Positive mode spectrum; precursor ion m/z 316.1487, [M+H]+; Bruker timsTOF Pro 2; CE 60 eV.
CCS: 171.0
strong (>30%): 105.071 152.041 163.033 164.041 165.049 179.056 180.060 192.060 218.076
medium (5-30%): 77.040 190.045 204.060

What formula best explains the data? C17H21N3OS. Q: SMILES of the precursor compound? COC1C2CC3CN(c4ncnc5sc(C)c(C)c45)C1C3C2.
